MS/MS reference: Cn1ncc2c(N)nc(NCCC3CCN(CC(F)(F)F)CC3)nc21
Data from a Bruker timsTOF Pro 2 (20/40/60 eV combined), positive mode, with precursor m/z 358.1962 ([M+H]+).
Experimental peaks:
112.0373	8 [C3H5F3N+];
126.0531	8 [C4H7F3N+];
138.0532	10 [C5H7F3N+];
165.0889	7 [C8H12F3+];
177.0891	9 [C9H12F3+];
194.1159	66 [C9H15F3N+];
358.1979	100 [C15H23F3N7+]
